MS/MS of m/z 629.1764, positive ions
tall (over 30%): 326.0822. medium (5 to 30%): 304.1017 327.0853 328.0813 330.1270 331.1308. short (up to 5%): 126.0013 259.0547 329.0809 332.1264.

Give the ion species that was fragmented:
[2M+Na]+
Molecular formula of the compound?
C16H17NO3S
Which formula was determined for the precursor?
C32H34N2NaO6S2+
Assigned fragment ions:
326.0822 C16H17NNaO3S+
Compound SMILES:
C1(O)CCN(C(=O)c2cccc(OCc3cccs3)c2)C1
Instrument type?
Bruker timsTOF Pro 2
Collision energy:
stepped 20/40/60 eV
Collision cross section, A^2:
241.8
